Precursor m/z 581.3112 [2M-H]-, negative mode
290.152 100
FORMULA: C15H21N3O3
INSTRUMENT: Bruker timsTOF Pro 2
COLLISION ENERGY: 20 eV
CCS: 226.3
